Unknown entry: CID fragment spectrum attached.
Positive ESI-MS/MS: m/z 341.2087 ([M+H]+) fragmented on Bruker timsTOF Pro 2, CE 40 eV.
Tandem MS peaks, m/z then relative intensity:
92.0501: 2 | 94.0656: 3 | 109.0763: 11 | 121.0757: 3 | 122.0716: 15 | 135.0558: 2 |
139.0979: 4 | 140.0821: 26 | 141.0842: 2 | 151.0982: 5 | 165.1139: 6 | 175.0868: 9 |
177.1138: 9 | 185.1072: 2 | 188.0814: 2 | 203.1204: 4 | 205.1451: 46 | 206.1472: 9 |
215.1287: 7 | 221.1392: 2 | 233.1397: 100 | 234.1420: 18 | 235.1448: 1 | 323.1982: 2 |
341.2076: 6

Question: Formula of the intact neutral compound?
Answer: C18H24N6O
Question: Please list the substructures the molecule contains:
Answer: amide, aniline nitrogen, pyridine, piperidine, pyrimidine
Question: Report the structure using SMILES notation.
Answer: Cc1ccc(NC(=O)C2CCCN(c3ccnc(N(C)C)n3)C2)nc1
